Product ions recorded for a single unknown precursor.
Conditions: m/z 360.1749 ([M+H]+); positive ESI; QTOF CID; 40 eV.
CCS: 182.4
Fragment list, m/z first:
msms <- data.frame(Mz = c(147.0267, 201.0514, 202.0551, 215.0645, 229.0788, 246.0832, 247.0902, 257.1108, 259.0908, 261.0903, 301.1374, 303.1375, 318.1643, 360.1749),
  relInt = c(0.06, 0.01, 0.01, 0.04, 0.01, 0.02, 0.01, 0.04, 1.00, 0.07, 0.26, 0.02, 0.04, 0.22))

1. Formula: C19H25N3O2S
2. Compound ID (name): N-(4-{4-[2-(morpholin-4-yl)-1,3-thiazol-4-yl]phenyl}butan-2-yl)acetamide
3. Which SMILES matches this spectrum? CC(=O)NC(C)CCc1ccc(-c2csc(N3CCOCC3)n2)cc1
